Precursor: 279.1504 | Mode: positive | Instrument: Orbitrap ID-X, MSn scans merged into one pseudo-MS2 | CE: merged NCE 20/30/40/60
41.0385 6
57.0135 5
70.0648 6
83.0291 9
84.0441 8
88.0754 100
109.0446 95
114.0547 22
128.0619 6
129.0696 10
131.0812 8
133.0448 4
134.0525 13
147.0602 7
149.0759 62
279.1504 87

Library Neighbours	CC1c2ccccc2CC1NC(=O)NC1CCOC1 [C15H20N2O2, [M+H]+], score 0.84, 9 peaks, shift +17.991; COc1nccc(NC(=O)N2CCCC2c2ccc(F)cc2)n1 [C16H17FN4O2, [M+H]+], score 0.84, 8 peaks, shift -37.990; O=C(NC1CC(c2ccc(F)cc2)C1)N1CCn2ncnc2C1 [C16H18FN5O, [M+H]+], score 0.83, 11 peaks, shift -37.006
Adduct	[M+H]+
Formula	C15H19FN2O2
Smiles	O=C(NC1CC(c2ccccc2F)C1)N1CC(CO)C1
